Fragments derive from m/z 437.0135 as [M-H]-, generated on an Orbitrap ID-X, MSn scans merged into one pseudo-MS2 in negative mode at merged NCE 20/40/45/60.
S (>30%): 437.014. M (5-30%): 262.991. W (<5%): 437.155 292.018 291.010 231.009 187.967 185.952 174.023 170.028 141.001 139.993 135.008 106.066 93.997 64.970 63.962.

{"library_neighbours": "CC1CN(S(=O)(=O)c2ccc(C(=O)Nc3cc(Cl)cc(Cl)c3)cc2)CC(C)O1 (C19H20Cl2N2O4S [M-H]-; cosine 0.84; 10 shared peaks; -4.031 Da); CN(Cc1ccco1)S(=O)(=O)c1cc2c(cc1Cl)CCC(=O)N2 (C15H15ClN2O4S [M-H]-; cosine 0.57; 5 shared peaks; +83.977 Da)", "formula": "C19H16Cl2N2O4S", "smiles": "CN(Cc1ccco1)S(=O)(=O)c1ccc(C(=O)Nc2cc(Cl)ccc2Cl)cc1"}
